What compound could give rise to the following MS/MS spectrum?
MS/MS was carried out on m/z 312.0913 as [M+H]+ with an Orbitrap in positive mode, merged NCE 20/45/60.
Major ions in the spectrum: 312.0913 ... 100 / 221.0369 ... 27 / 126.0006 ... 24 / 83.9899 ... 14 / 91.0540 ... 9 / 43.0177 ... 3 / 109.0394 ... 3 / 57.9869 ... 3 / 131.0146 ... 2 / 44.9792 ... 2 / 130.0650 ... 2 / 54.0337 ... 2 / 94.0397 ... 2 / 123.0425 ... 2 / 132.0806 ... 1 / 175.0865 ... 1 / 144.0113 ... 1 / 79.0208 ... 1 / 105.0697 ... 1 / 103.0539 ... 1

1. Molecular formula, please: C15H13N5OS
2. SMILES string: c1cccc(CCc2nnc3sc(-c4cc(C)on4)nn23)c1
